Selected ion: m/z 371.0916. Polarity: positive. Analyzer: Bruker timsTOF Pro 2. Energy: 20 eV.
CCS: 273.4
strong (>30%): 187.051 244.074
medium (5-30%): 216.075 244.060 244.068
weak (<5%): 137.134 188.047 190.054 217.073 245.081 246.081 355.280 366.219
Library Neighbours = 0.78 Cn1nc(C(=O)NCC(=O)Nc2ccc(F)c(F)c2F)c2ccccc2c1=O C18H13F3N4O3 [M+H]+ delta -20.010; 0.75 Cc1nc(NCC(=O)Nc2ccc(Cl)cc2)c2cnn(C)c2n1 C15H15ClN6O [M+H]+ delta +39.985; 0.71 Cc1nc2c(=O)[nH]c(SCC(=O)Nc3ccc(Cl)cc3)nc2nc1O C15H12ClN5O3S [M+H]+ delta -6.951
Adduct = [M+H]+
Neutral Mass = 370.0833
Formula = C18H15ClN4O3
Precursor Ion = C18H16ClN4O3+
Fragments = 216.075 C11H10N3O2+; 187.051 C10H7N2O2+
Smiles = Cc1nnc(-c2ccc(C(=O)NCC(=O)Nc3ccc(Cl)cc3)cc2)o1
